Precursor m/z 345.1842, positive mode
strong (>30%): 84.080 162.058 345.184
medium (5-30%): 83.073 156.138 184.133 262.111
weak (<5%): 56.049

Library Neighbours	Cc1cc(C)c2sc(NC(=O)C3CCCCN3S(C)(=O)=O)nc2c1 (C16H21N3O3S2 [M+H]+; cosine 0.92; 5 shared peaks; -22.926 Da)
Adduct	[M+H]+
Formula	C16H28N2O4S
Precursor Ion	C16H29N2O4S+
Fragments	162.058 C6H12NO2S+, 156.138 C9H18NO+, 84.080 C5H10N+
Diagnostic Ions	84.080 = tetrahydropyridinium (piperidine type)
Smiles	CS(=O)(=O)N1CCCCC1C(=O)N1CCC(C2CCOCC2)C1
Instrument	Orbitrap ID-X
Collision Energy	stepped or merged NCE 15/20/30/60
